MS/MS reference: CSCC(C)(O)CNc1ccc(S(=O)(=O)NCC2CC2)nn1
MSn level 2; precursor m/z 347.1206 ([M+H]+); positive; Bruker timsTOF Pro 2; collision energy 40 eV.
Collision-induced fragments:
Abundant, over 30%:
227.060 [C8H11N4O2S+]
Less abundant, 5 to 30%:
132.057 [C7H6N3+] / 134.070 [C7H8N3+] / 146.072 [C8H8N3+] / 148.087 [C8H10N3+] / 164.083 [C8H10N3O+] / 187.029 [C5H7N4O2S+] / 239.060 [C9H11N4O2S+] / 275.063 [C9H15N4O2S2+] / 281.107 [C12H17N4O2S+]
Low abundance, up to 5%:
101.042 [C5H9S+] / 241.076 [C9H13N4O2S+]
